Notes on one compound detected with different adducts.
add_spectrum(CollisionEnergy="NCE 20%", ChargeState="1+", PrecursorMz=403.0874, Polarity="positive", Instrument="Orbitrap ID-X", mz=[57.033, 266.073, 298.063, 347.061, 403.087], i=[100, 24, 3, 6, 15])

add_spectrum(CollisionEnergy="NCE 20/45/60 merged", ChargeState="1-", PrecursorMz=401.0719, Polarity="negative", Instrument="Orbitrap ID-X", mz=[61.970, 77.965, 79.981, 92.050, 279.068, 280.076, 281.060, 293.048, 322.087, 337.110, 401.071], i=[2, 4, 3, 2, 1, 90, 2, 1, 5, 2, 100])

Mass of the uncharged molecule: 402.0801 from 403.0874 as [M+H]+; 402.0792 from 401.0719 as [M-H]-.
Provide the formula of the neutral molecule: C20H19ClN2O3S. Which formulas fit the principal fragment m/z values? from the [M+H]+ precursor, 347.061 C17H16ClN2O2S+, 266.073 C17H13ClN+, 57.033 C3H5O+. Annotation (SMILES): CCC(=O)c1cc(-c2ccc(Cl)cc2)n(-c2ccc(S(N)(=O)=O)cc2)c1C.
